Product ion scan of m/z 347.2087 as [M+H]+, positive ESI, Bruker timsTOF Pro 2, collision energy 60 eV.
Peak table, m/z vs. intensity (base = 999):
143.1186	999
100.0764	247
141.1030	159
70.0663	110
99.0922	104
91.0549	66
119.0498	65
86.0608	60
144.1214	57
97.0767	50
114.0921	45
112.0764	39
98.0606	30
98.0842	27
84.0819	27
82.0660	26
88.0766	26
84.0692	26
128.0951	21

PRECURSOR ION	C18H27N4O3+
FORMULA	C18H26N4O3
SMILES	CCNC(=O)c1cccc(CNC(=O)N2CCN3CCOCC3C2)c1
